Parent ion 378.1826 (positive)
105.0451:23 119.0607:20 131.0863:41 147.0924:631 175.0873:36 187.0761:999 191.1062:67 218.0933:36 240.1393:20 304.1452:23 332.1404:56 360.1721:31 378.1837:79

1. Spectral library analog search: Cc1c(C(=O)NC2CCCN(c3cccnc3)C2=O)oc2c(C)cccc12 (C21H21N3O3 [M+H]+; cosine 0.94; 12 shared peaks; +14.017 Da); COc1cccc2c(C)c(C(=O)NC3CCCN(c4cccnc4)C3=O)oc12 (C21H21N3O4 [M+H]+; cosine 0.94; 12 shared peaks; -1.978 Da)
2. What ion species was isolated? [M+H]+
3. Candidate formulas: C22H23N3O3 (+3.7 ppm), C18H29ClFNO4 (-4.2 ppm), C13H26F3N3O6 (-5.4 ppm), C14H22F3N7O2 (-9.0 ppm); 70 CHNOPSFCl formulas within 10 ppm
4. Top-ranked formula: C22H23N3O3
5. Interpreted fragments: 332.1404 C20H18N3O2+, 187.0761 C12H11O2+, 175.0873 C10H11N2O+, 147.0924 C9H11N2+, 131.0863 C10H11+
6. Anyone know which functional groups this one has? amide, lactam, benzene ring, pyridine, furan
7. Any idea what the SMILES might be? N1(c2cccnc2)CCCC(NC(=O)c2oc3c(C)ccc(C)c3c2C)C1=O
8. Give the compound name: 3,4,7-trimethyl-N-[2-oxo-1-(pyridin-3-yl)piperidin-3-yl]-1-benzofuran-2-carboxamide
9. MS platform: Bruker timsTOF Pro 2
10. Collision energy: 40 eV
11. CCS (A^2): 200.1
